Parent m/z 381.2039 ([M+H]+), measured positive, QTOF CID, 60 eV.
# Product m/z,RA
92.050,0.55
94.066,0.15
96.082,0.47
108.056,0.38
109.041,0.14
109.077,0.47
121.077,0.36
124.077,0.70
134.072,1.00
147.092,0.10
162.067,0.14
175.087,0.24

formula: C20H24N6O2
groups: amide; tertiary amine; pyridine; piperidine; pyrazole
name: 1-{[3-(1-methyl-1H-pyrazol-4-yl)-1,2-oxazol-5-yl]methyl}-N-(3-methylpyridin-2-yl)piperidine-3-carboxamide
smiles: C1CCC(C(=O)Nc2ncccc2C)CN1Cc1cc(-c2cnn(C)c2)no1
